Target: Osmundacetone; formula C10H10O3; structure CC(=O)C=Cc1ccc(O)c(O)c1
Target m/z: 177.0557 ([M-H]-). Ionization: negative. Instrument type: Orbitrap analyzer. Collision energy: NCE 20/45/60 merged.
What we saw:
107.0499	3 (C7H7O-),
133.0296	13 (C8H5O2-),
134.0370	17 (C8H6O2-),
135.0448	18 (C8H7O2-),
159.0446	3 (C10H7O2-),
161.0241	3 (C9H5O3-),
162.0317	3 (C9H6O3-),
177.0548	100 (C10H9O3-)
